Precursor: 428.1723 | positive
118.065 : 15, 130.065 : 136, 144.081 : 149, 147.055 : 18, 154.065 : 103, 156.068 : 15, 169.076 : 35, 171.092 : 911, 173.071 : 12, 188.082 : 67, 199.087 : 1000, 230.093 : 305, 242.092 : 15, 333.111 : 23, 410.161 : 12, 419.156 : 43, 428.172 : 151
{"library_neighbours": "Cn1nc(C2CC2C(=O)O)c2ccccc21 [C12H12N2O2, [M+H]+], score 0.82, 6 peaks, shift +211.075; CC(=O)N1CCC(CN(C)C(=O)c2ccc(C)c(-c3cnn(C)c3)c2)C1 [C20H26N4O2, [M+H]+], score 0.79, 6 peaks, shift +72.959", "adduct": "[M+H-H2O]+", "neutral_mass": "445.1750", "candidate_formulas": "C24H23N5O4 (+1.3 ppm), C16H27F4N5O3S (-3.3 ppm), C17H31F3N3O3PS (-4.5 ppm), C16H28Cl2F3N7 (+4.6 ppm); 90 CHNOPSFCl formulas within 5 ppm", "formula": "C24H23N5O4", "class": "Organoheterocyclic compounds > Diazanaphthalenes > Benzodiazines", "np_class": "Alkaloids / Anthranilic acid alkaloids / Quinazoline alkaloids", "smiles": "CC1NC2N(C1=O)c1ccccc1C2(O)CC1C(=O)NC(C)c2nc3ccccc3c(=O)n21", "name": "Fumiquinazoline a", "main_family": "Trichocomaceae", "instrument": "Orbitrap ID-X", "collision_energy": "stepped or merged NCE 20/30/60"}
